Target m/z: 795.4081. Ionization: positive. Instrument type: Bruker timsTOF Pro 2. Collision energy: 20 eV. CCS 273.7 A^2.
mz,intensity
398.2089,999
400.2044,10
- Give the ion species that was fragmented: [2M+H]+
- What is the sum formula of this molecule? C22H27N3O4
- Which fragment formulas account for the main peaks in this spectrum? 398.2089 C22H28N3O4+
- how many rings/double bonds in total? 11
